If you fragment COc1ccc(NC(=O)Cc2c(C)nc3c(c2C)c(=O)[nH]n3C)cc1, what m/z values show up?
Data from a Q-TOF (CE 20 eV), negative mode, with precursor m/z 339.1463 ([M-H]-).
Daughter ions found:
strong (>30%): 190.099 339.146
medium (5-30%): 175.074 216.078
weak (<5%): 134.092
Ion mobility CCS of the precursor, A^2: 194.3
